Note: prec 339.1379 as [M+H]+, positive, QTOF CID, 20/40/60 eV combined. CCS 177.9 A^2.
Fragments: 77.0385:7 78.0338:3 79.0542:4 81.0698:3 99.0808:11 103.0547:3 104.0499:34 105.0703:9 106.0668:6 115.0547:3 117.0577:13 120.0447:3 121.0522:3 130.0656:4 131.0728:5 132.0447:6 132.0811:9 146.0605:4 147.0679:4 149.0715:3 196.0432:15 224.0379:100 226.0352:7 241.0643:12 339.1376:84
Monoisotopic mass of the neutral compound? 338.1300. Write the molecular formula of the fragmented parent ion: C16H23N2O4S+. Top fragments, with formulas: 241.0643 C10H13N2O3S+, 224.0379 C10H10NO3S+, 196.0432 C9H10NO2S+, 117.0577 C8H7N+, 104.0499 C7H6N+. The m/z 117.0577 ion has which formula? C8H7N+. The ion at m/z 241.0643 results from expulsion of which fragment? C6H10O. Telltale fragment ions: 77.0385 = phenyl. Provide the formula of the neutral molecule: C16H22N2O4S. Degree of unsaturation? 7. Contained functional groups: amide; aniline nitrogen; sulfonamide; benzene ring. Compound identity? 3-(1,1-dioxo-1lambda6,2-thiazolidin-2-yl)-N-[1-(oxolan-2-yl)ethyl]benzamide. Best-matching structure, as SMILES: CC(NC(=O)c1cccc(N2CCCS2(=O)=O)c1)C1CCCO1.
